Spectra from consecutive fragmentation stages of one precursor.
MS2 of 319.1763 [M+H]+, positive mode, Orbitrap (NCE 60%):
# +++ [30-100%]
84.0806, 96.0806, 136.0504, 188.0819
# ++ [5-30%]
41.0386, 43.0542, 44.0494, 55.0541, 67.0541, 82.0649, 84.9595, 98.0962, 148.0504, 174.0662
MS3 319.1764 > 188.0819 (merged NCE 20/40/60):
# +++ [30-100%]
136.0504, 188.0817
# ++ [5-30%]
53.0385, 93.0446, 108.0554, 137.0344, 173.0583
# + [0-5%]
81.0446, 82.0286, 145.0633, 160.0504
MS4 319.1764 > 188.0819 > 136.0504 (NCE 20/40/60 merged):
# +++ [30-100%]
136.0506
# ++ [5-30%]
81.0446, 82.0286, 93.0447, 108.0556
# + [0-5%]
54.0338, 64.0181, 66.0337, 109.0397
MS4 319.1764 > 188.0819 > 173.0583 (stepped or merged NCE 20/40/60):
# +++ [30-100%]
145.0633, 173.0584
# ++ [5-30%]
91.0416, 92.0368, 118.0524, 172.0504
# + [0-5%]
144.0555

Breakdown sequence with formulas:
C16H23N4O3+ -(C6H13NO2)-> C10H10N3O+ -(C4H4)-> C6H6N3O+
C16H23N4O3+ -(C6H13NO2)-> C10H10N3O+ -(CH3)-> C9H7N3O+
{"formula": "C16H22N4O3", "smiles": "CCCOCC(=O)N1CCC(n2c(=O)[nH]c3cccnc32)CC1"}
